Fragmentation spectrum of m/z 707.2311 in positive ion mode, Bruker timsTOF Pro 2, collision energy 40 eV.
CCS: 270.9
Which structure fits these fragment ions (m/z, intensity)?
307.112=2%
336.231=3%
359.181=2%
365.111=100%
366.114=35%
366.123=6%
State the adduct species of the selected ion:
[2M+Na]+
What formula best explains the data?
C18H18N2O5
